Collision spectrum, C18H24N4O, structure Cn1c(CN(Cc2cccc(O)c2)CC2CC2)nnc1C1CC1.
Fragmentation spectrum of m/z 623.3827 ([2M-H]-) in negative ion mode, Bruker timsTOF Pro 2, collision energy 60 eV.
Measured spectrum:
(106.043) 45 <C5H4N3->, (107.050) 78 <C7H7O->, (136.087) 33 <C7H10N3->, (174.092) 112 <C11H12NO->, (311.188) 1000 <C18H23N4O->
Ion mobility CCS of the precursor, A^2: 246.0
